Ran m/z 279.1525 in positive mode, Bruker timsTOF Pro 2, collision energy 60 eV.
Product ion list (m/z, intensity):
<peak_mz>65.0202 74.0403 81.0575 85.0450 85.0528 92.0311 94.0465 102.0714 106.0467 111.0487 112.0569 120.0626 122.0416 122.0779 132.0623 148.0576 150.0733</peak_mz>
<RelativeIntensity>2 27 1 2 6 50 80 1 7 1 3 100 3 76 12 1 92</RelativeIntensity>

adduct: [M+H]+
formula: C12H20F2N2O3
name: 4-(2,2-difluoroethyl)-N-[(1r,3s)-3-hydroxy-3-methylcyclobutyl]morpholine-3-carboxamide
smiles: CC1(O)CC(NC(=O)C2COCCN2CC(F)F)C1
